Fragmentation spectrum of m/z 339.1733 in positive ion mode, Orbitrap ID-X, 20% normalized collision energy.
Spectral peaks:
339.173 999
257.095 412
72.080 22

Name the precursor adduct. [M+H]+
Deduce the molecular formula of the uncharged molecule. C17H26N2O3S
Any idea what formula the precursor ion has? C17H27N2O3S+
Major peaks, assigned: 257.095 C11H17N2O3S+
Substructure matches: amide, sulfonamide, benzene ring
Output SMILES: CCN(CC)S(=O)(=O)c1ccc(C(=O)NC2CCCCC2)cc1
